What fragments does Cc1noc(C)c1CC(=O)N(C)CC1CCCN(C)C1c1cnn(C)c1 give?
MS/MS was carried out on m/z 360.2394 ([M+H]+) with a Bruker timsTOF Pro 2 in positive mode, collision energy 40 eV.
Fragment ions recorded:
| m/z (Th) | RA (%) |
| :--- | :--- |
| 135.092 | 100 |
| 95.061 | 71 |
| 192.150 | 48 |
| 161.108 | 21 |
| 110.097 | 20 |
| 149.108 | 18 |
| 108.081 | 8 |
| 138.055 | 7 |
